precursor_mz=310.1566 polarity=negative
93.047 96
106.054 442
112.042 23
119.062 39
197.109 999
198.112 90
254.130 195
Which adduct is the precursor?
[M-H]-
What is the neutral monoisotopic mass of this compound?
311.1634
Top-ranked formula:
C18H21N3O2
What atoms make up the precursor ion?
C18H20N3O2-
Determine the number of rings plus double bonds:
10
Tentative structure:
C(Cc1ccnc(NC(=O)CNC(=O)CC)c1)c1ccccc1
Instrument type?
Bruker timsTOF Pro 2
Which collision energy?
40 eV
CCS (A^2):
188.3
